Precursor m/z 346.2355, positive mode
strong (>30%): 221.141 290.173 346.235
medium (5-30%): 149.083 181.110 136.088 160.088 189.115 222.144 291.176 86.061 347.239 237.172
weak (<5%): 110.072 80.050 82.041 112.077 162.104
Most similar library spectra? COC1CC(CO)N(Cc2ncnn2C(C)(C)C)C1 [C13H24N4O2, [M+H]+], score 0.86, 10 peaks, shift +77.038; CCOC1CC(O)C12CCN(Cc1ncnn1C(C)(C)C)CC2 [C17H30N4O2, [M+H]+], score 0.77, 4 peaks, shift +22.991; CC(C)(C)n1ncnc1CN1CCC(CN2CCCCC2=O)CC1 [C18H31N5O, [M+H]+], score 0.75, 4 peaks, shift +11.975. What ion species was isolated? [M+H]+. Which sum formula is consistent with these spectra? C17H27N7O. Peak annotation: 290.173 C13H20N7O+, 221.141 C11H17N4O+, 181.110 C8H13N4O+, 149.083 C7H9N4+, 136.088 C7H10N3+. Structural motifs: methoxy, tertiary amine, pyrrolidine. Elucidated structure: CC(C)(C)n1ncnc1CN1CC(OC)CC1c1nc(C2CC2)n[nH]1. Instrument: Bruker timsTOF Pro 2. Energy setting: stepped 20/40/60 eV. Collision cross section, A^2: 185.2.
